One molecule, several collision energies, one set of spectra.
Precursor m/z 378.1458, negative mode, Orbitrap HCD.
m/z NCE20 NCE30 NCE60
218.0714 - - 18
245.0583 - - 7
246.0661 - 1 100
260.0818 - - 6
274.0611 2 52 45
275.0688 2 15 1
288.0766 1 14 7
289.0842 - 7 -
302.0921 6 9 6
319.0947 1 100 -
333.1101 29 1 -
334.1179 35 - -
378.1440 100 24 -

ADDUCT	[M-H]-
FORMULA	C21H21N3O4
CLASS	Benzodiazines
SMILES	c1(Nc2ncnc3cc(OCCOC)c(OCCO)cc23)cccc(C#C)c1
